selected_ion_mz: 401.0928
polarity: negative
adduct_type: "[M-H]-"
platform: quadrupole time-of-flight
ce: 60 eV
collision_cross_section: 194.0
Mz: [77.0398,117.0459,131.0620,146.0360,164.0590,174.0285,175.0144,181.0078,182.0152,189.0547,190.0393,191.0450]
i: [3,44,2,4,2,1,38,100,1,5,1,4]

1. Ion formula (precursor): C18H17N4O5S-
2. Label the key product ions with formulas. 181.0078 C7H5N2O2S-; 117.0459 C7H5N2-
3. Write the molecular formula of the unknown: C18H18N4O5S
4. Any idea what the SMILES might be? O=S1(=O)c2ccccc2N=CN1CC(=O)Nc1cc(NC(C)=O)ccc1OC
5. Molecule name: 2-(1,1-dioxo-2H-1lambda6,2,4-benzothiadiazin-2-yl)-N-(5-acetamido-2-methoxyphenyl)acetamide
